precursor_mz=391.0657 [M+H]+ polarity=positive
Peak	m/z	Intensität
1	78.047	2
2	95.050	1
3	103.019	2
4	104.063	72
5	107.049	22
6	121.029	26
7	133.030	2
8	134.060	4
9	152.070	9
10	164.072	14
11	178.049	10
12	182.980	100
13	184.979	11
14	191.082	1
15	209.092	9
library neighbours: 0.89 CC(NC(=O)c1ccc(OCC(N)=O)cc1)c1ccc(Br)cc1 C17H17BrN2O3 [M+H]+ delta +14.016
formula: C18H19BrN2O3
fragments: 182.980 C8H8Br+; 121.029 C7H5O2+; 104.063 C8H8+
smiles: CNC(=O)c1ccc(OCC(=O)NC(C)c2ccc(Br)cc2)cc1
instrument: Bruker timsTOF Pro 2
collision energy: 40 eV
ccs: 175.9
